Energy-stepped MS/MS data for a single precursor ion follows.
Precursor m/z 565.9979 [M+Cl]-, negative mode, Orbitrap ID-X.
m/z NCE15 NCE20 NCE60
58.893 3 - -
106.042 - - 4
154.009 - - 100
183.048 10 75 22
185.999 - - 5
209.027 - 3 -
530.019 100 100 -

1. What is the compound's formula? C23H18Cl2F3NO4S
2. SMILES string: CCS(=O)(=O)c1ccc(CC(=O)Nc2cc(Cl)c(-c3ccccc3OC(F)(F)F)c(Cl)c2)cc1
